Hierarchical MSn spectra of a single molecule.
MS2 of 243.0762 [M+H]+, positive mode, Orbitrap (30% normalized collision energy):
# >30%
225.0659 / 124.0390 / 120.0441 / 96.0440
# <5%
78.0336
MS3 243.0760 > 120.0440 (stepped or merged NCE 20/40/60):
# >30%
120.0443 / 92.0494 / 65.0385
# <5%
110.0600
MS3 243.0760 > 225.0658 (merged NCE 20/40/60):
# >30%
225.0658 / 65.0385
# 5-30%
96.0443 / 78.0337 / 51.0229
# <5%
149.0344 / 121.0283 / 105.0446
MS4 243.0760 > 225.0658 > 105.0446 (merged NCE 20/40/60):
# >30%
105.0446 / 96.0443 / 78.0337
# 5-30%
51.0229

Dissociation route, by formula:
C13H11N2O3+ -(C6H5NO2)-> C7H6NO+
C13H11N2O3+ -(H2O)-> C13H9N2O2+ -(C7H4O2)-> C6H5N2+
Question: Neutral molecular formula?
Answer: C13H10N2O3
Question: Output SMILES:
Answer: O=C(O)c1ccc(NC(=O)c2ccccn2)cc1
Question: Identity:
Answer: 4-(pyridine-2-amido)benzoic acid
